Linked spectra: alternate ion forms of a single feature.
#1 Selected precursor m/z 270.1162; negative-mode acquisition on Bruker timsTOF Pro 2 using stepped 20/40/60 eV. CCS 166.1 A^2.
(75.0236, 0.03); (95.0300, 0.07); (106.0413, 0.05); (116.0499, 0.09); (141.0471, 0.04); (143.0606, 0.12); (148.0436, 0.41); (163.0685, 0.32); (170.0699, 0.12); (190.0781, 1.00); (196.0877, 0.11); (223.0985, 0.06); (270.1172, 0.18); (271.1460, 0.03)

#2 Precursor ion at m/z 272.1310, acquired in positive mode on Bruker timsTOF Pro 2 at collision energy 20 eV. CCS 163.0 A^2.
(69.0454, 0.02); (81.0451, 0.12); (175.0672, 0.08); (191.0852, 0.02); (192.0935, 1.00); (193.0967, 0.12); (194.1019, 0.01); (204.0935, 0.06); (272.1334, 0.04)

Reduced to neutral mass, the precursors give 271.1235 from 270.1162 as [M-H]-, 271.1237 from 272.1310 as [M+H]+.
Based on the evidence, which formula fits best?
C14H14FN5
Give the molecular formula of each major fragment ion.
from the [M+H]+ precursor, 204.0935 C11H11FN3+, 192.0935 C10H11FN3+, 175.0672 C10H8FN2+, 81.0451 C4H5N2+
Deduced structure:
Cc1c(NCc2ncc[nH]2)cnn1-c1ccccc1F
